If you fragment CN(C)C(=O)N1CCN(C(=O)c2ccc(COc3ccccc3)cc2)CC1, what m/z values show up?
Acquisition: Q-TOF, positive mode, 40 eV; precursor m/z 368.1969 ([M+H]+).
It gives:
72.044 ... 9 C3H6NO+
89.039 ... 2 C7H5+
90.047 ... 15 C7H6+
118.042 ... 100
155.086 ... 3 C12H11+
183.081 ... 8 C13H11O+
211.076 ... 30 C14H11O2+
